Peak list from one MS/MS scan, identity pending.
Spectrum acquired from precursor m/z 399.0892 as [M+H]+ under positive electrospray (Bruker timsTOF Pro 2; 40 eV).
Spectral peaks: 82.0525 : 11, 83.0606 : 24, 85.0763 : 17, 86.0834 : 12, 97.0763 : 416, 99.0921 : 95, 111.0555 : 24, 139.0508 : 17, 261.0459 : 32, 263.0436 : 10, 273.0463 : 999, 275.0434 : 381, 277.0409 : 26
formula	C16H19ClN4O4S
smiles	Cc1cc(NC(=O)CN2CCN(S(=O)(=O)c3ccc(Cl)cc3)CC2)no1
